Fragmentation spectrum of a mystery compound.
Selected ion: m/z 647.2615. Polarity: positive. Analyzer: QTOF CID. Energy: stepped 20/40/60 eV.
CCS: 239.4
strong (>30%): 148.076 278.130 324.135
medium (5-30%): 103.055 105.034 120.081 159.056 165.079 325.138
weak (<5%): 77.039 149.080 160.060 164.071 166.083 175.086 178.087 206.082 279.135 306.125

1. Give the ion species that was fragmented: [2M+H]+
2. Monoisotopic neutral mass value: 323.1270
3. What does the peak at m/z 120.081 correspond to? C8H10N+
4. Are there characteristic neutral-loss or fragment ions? 105.034 = benzoyl
5. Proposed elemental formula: C18H17N3O3
6. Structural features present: ester; aniline nitrogen; benzene ring
7. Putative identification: (5-phenyl-1,3,4-oxadiazol-2-yl)methyl 3-(dimethylamino)benzoate
8. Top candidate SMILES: CN(C)c1cccc(C(=O)OCc2nnc(-c3ccccc3)o2)c1
